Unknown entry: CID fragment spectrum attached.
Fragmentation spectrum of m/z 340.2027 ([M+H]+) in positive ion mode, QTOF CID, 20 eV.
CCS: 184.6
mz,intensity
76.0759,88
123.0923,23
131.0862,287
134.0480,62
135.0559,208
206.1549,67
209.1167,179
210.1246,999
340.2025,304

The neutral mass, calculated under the [M+H]+ assumption, is 340.2027 - 1.0073 = 339.1954 Da.
The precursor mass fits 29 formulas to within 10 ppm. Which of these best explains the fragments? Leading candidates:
C17H26FN3O3 -1.2 ppm, 100%
C20H25N3O2 +2.2 ppm, 100%
C18H30NO3P -2.7 ppm, 23%
C13H22FN9O +6.7 ppm, 38%
C17H29N3O2S -7.7 ppm, 100%
Equal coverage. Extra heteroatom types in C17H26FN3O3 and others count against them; C20H25N3O2 stands (+2.2 ppm, RDBE 10).
Identify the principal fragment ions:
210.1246 C10H16N3O2+, loss of C10H10
209.1167 C10H15N3O2+, loss of C10H11
135.0559 C7H7N2O+, loss of C13H19NO
131.0862 C10H11+, loss of C10H15N3O2
76.0759 C3H10NO+, loss of C17H16N2O
Q: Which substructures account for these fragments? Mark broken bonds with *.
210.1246 *N(CCCO)C(=O)NCc1ccncc1
209.1167 *N(CCCO)C(=O)NCc1ccncc1
135.0559 *C(=O)NCc1ccncc1
131.0862 *C1CCCc2ccccc21
Solution: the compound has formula C20H25N3O2 and SMILES O=C(NCc1ccncc1)N(CCCO)C1CCCc2ccccc21.
